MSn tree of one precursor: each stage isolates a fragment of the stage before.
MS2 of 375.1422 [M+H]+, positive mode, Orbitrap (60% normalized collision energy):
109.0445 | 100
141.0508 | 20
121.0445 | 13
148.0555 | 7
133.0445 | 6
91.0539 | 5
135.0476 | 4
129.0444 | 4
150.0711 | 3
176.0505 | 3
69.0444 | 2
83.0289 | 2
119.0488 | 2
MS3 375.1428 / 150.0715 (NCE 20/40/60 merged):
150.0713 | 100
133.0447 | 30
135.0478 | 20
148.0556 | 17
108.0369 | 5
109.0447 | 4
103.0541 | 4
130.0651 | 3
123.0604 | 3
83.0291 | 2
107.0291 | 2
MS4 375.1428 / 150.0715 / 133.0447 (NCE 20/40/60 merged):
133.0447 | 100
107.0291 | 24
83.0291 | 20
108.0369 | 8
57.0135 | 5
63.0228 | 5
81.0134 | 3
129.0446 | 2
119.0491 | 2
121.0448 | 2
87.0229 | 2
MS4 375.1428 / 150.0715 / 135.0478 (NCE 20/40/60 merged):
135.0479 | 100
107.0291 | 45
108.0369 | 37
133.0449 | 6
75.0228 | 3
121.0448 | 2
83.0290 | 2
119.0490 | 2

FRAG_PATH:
C19H18F3N4O+, minus C10H9F2N3O gives C9H9FN+, minus H3N gives C9H6F+
C19H18F3N4O+, minus C10H9F2N3O gives C9H9FN+, minus CH3 gives C8H6FN+
{"formula": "C19H17F3N4O", "smiles": "CC(c1ccc(F)c(F)c1)N(C)C(=O)c1cn(Cc2cccc(F)c2)nn1"}
